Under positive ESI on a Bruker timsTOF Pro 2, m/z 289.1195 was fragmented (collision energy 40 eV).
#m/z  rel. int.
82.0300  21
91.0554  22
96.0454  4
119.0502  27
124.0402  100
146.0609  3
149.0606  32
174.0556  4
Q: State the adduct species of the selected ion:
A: [M+H]+
Q: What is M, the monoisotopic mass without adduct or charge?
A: 288.1110
Q: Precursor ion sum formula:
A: C15H17N2O4+
Q: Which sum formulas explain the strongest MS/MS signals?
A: 174.0556 C10H8NO2+, 149.0606 C9H9O2+, 146.0609 C9H8NO+, 124.0402 C6H6NO2+, 119.0502 C8H7O+, 96.0454 C5H6NO+, 91.0554 C7H7+, 82.0300 C4H4NO+
Q: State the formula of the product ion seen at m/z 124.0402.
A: C6H6NO2+
Q: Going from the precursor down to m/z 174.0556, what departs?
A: C5H9NO2
Q: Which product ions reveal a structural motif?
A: 91.0554 = benzyl/tropylium
Q: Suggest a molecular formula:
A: C15H16N2O4
Q: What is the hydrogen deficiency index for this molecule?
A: 9
Q: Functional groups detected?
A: ester; amide; methoxy; benzene ring
Q: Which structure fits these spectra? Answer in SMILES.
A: C(=O)(OC)c1ccccc1CNC(=O)c1nc(C)oc1C
